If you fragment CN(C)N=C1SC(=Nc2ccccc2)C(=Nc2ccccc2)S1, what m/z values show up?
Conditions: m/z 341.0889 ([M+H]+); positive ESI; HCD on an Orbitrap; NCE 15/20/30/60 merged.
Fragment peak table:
Abundant, 30-100%: m/z 95.0487 / 104.0491
Less abundant, 5-30%: m/z 77.0382 / 105.0443 / 136.0212 / 239.0634 / 341.0884
Low abundance, 0-5%: m/z 53.0383
